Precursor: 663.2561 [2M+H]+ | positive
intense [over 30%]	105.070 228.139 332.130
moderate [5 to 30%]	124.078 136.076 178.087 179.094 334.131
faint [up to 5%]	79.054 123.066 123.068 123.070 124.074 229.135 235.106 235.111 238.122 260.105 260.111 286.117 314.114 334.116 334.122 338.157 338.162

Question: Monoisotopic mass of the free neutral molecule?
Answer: 331.1242
Question: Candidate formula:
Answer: C18H21NO3S
Question: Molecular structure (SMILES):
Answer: COc1ccccc1NC(=O)C(C)S(=O)Cc1cccc(C)c1
Question: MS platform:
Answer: Bruker timsTOF Pro 2
Question: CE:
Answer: stepped 20/40/60 eV
Question: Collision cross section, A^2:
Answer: 256.2
